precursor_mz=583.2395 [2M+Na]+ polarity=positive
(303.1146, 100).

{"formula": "C14H20N2O2S", "instrument": "Bruker timsTOF Pro 2", "collision_energy": "60 eV", "ccs": "244.2"}
